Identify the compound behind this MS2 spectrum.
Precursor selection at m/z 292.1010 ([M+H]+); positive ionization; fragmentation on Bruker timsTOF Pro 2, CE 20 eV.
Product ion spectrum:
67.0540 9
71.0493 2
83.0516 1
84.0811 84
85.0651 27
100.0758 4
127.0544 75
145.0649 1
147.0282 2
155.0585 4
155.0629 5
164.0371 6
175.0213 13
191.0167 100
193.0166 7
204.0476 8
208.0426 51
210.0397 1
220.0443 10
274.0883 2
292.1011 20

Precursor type [M+H]+; M(neutral) = 292.1010 - 1.0073 = 291.0937 Da.
formula_candidates=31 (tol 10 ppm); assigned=C15H17NO3S; error=+2.8 ppm; rdbe=8
Proposed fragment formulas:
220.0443 C11H10NO2S+, loss of C4H8O
208.0426 C10H10NO2S+, loss of C5H8O
204.0476 C11H10NOS+, loss of C4H8O2
191.0167 C10H7O2S+, loss of C5H11NO
175.0213 C10H7OS+, loss of C5H11NO2
127.0544 C10H7+, loss of C5H11NO3S
85.0651 C5H9O+, loss of C10H9NO2S
84.0811 C5H10N+, loss of C10H8O3S
67.0540 C5H7+, loss of C10H11NO3S
Pretty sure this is O=S(=O)(NCC1CCCO1)c1ccc2ccccc2c1 - formula checks out as C15H17NO3S.
